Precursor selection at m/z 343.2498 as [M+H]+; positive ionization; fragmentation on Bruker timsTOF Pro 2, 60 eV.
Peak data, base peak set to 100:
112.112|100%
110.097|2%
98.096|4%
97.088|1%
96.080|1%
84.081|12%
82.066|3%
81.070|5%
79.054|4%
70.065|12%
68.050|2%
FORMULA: C20H30N4O
SMILES: CN1CCCCC1CN1CCN(CCOc2cccc(C#N)c2)CC1
NAME: 3-(2-{4-[(1-methylpiperidin-2-yl)methyl]piperazin-1-yl}ethoxy)benzonitrile
